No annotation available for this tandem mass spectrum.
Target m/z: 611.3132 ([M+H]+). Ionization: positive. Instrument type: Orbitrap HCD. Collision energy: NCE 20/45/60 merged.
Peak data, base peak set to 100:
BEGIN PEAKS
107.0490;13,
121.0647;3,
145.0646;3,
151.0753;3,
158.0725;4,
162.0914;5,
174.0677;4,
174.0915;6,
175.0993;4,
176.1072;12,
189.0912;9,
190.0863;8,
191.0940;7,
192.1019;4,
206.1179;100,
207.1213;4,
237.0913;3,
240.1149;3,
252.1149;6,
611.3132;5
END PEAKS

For [M+H]+ the neutral molecule weighs 611.3132 - 1.0073 = 610.3059.
formula_candidates=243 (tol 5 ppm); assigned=C37H42N2O6; error=+2.7 ppm; rdbe=18
With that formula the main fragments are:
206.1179 C12H16NO2+, loss of C25H27NO4
190.0863 C11H12NO2+, loss of C26H31NO4
189.0912 C12H13O2+, loss of C25H30N2O4
176.1072 C11H14NO+, loss of C26H29NO5
107.0490 C7H7O+, loss of C30H36N2O5; hydroxybenzyl
Identified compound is Liensinine; C37H42N2O6; COc1cc2c(cc1OC)C(Cc1ccc(O)c(Oc3cc4c(cc3OC)CCN(C)C4Cc3ccc(O)cc3)c1)N(C)CC2
Which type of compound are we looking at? Isoquinolines and derivatives / Benzylisoquinolines
Natural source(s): Nelumbo nucifera
